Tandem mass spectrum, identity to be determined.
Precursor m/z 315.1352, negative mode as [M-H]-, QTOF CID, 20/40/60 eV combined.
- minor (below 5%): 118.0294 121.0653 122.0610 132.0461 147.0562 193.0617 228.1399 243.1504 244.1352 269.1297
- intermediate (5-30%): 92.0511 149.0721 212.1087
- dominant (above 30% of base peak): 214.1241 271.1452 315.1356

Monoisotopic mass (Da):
316.1423
Which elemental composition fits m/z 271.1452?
C16H19N2O2-
Which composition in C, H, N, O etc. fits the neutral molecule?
C17H20N2O4
What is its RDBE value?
9
Which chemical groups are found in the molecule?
carboxylic acid; amide; benzene ring
Tentative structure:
O=C(O)CNC(=O)c1ccc(NC(=O)CC2=CCCCC2)cc1
